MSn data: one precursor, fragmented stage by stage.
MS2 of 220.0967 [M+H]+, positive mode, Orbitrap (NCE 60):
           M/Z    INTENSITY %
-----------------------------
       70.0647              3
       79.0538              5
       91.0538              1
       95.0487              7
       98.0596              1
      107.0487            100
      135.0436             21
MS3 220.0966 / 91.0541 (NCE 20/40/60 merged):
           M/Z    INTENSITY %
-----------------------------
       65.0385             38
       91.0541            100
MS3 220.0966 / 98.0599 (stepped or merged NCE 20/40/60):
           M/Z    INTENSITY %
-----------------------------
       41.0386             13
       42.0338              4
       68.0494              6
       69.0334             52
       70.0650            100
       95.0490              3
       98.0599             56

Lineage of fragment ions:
C12H14NO3+, minus C5H7NO3 gives C7H7+
C12H14NO3+, minus C7H6O2 gives C5H8NO+
{"formula": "C12H13NO3", "smiles": "O=C(O)c1ccc(CN2CCCC2=O)cc1"}
